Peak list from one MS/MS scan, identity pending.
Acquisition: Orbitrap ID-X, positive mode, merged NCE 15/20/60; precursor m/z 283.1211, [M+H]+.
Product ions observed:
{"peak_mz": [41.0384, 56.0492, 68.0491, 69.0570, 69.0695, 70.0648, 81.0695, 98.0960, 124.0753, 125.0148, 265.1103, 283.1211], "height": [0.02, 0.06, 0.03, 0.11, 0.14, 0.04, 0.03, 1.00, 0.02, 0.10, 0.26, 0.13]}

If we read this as [M+H]+, the neutral should be 283.1211 - 1.0073 = 282.1138 Da.
formula_candidates=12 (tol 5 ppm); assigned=C14H19ClN2O2; error=+1.1 ppm; rdbe=6
Proposed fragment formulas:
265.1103 C14H18ClN2O+, loss of water (H2O)
125.0148 C7H6Cl+, loss of C7H14N2O2; chlorobenzyl
98.0960 C6H12N+, loss of C8H8ClNO2
69.0695 C5H9+, loss of C9H11ClN2O2
69.0570 C4H7N+, loss of C10H13ClNO2
Each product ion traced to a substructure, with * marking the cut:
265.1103 *C1(CC)CCN(C(=O)NCc2cccc(Cl)c2)C1
125.0148 *Cc1cccc(Cl)c1
98.0960 *N1CCC(*)(CC)C1
Candidate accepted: CCC1(O)CCN(C(=O)NCc2cccc(Cl)c2)C1, C14H19ClN2O2.
